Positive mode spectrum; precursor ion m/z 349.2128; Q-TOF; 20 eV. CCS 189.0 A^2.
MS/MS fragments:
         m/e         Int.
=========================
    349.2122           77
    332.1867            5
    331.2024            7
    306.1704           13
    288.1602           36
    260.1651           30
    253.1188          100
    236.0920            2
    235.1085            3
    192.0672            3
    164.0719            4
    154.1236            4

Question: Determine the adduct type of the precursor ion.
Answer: [M+H]+
Question: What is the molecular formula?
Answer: C19H28N2O4
Question: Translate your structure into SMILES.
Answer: CC1CCC(NC(=O)COc2ccc(CC(=O)NCCO)cc2)CC1
